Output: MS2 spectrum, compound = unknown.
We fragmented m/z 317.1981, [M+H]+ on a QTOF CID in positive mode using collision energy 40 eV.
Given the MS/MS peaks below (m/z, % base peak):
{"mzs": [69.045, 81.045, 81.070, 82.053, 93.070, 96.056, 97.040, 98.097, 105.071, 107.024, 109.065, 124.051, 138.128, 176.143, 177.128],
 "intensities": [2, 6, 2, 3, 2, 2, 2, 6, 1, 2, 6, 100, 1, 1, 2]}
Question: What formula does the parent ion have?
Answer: C17H25N4O2+
Question: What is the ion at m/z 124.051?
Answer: C5H6N3O+
Question: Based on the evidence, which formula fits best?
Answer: C17H24N4O2
Question: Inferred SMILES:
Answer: CCc1ccc(C2CC(C)CCN2C(=O)Nc2cnn(C)c2)o1
